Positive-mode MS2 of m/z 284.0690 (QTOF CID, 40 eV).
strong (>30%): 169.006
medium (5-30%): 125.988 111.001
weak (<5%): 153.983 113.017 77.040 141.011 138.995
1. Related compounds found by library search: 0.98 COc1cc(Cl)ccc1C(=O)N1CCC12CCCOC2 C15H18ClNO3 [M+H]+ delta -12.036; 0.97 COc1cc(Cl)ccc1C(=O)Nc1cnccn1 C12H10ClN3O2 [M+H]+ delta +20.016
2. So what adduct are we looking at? [M+H]+
3. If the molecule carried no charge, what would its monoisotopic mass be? 283.0611
4. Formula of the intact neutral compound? C13H14ClNO4
5. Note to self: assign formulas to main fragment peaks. 169.006 C8H6ClO2+; 153.983 C7H3ClO2+; 125.988 C6H3ClO+; 111.001 C6H4Cl+
6. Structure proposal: COc1cc(Cl)ccc1C(=O)NC1CC(C(=O)O)C1
